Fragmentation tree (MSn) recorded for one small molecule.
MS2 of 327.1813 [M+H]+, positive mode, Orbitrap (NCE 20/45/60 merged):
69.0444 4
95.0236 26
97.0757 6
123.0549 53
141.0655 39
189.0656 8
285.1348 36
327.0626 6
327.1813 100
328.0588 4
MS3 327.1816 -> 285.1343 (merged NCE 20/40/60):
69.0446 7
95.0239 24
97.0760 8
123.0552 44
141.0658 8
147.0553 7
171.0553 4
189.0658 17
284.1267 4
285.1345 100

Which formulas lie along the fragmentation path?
C18H23N4O2+ -(C3H6)-> C15H17N4O2+
Q: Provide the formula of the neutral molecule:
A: C18H22N4O2
Q: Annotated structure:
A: CCCN1C(=O)CCc2cc(NC(=O)c3ccn(CC)n3)ccc21
Q: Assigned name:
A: 1-ETHYL-N-(2-OXO-1-PROPYL-1,2,3,4-TETRAHYDROQUINOLIN-6-YL)-1H-PYRAZOLE-3-CARBOXAMIDE
